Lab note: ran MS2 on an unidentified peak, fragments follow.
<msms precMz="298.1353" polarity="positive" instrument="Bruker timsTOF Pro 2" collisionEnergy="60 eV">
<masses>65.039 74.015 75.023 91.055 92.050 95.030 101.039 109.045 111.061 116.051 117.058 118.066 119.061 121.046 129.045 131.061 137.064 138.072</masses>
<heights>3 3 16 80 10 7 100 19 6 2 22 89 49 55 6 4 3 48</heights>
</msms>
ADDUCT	[M+H]+
FORMULA	C17H16FN3O
SMILES	CC(=O)NC(Cn1cnc2ccccc21)c1ccc(F)cc1
